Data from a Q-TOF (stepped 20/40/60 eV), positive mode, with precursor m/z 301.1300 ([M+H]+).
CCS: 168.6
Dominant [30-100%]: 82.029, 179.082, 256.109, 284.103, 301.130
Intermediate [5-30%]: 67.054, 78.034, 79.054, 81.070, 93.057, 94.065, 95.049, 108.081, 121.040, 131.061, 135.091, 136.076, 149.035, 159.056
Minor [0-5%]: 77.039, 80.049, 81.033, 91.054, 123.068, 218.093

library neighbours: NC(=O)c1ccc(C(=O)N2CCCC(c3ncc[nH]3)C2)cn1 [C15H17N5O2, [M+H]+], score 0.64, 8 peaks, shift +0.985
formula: C15H16N4O3
fragments: 284.103 C15H14N3O3+; 256.109 C14H14N3O2+; 179.082 C9H11N2O2+; 159.056 C9H7N2O+; 149.035 C7H5N2O2+; 136.076 C8H10NO+; 108.081 C7H10N+; 82.029 C4H4NO+
smiles: Cc1cc(C2CCCN2C(=O)c2ccc(C(N)=O)nc2)on1
